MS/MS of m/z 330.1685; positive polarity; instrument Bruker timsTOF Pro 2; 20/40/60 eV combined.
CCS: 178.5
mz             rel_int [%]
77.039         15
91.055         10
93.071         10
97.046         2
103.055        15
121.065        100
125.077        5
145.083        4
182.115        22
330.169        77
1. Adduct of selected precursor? [M+H]+
2. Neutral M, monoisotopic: 329.1603
3. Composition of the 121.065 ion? C8H9O+
4. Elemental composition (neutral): C17H22F3NO2
5. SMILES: CC(C(=O)NCC1CCCC(C(F)(F)F)C1)c1cccc(O)c1
